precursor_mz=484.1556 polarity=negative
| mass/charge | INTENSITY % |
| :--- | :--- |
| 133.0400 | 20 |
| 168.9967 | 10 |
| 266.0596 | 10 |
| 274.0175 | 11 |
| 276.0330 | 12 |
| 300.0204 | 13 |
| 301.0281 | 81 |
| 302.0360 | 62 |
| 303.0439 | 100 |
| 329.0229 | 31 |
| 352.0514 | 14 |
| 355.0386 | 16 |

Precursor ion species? [M-H]-. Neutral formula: C24H25ClFN5O3. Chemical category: Organoheterocyclic compounds > Diazanaphthalenes > Benzodiazines. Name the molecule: Afatinib. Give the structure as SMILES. CN(C)CC=CC(=O)Nc1cc2c(Nc3ccc(F)c(Cl)c3)ncnc2cc1OC1CCOC1. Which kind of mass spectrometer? Orbitrap ID-X. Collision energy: NCE 60.
